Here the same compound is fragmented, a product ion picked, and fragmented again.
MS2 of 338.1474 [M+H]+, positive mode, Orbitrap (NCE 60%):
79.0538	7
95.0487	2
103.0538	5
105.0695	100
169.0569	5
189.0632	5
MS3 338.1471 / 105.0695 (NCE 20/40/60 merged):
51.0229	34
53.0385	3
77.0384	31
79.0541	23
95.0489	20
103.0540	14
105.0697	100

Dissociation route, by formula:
C17H19F3N3O+, minus C9H10F3N3O gives C8H9+
{"formula": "C17H18F3N3O", "smiles": "c1ccc(C(C)NC(=O)Cn2nc(C(F)(F)F)cc2C2CC2)cc1", "name": "2-[5-cyclopropyl-3-(trifluoromethyl)-1H-pyrazol-1-yl]-N-(1-phenylethyl)acetamide"}
